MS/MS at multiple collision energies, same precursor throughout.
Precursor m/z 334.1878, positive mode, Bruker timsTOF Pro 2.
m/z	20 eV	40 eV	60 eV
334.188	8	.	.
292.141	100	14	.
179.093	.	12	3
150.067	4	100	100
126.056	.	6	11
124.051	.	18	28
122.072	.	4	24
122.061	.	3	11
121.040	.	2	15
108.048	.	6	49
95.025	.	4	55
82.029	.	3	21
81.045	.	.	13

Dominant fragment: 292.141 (C13H18N5O3+) at low energy, 150.067 (C7H8N3O+) at high energy.
Which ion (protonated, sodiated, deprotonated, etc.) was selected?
[M+H]+
Note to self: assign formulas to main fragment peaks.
292.141 C13H18N5O3+; 179.093 C8H11N4O+; 150.067 C7H8N3O+; 126.056 C6H8NO2+; 124.051 C5H6N3O+; 122.072 C6H8N3+; 122.061 C7H8NO+; 121.040 C6H5N2O+
Molecular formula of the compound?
C16H23N5O3
Which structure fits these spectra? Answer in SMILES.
CC(C)Oc1ccnc(N2CC(N3CC(C(=O)NC)CC3=O)C2)n1
